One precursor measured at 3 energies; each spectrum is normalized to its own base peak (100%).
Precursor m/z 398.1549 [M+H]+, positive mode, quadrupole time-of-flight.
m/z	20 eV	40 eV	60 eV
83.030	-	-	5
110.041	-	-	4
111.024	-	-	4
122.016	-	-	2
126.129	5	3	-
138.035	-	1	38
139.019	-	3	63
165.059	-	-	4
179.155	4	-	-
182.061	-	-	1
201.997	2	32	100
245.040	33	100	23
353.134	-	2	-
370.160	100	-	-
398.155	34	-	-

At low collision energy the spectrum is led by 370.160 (C17H25FN3O3S+); at high energy, 201.997 (C7H5FNO3S+) takes over.
Question: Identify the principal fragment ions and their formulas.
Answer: 370.160 C17H25FN3O3S+; 201.997 C7H5FNO3S+; 138.035 C7H5FNO+
Question: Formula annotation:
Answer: C18H24FN3O4S
Question: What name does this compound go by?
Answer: 4-[2-(cyclohexylmethyl)-3-oxopiperazine-1-carbonyl]-3-fluorobenzene-1-sulfonamide
Question: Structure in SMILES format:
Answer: C1CCCCC1CC1C(=O)NCCN1C(=O)c1ccc(S(N)(=O)=O)cc1F
